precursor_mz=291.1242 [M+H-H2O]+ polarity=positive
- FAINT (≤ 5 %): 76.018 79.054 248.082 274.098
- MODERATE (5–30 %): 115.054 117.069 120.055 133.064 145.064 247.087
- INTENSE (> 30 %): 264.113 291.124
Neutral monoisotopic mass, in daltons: 308.1273
Molecular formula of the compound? C17H16N4O2
Assign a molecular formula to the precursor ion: C17H15N4O+
Suggested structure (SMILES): OC(CNc1ncnc2ncccc12)c1ccc2c(c1)CCO2
Instrument: Orbitrap ID-X, MSn scans merged into one pseudo-MS2
Which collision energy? stepped or merged NCE 20/40/45/60
